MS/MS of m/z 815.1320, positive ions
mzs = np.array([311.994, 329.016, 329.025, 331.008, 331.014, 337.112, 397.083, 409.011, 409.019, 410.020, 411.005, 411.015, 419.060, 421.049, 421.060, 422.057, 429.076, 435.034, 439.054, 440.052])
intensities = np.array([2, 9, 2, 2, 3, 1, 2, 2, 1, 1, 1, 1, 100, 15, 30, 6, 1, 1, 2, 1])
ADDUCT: [2M+Na]+
FORMULA: C18H18ClFN2O3S
INSTRUMENT: Bruker timsTOF Pro 2
COLLISION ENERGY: 40 eV
CCS: 283.9
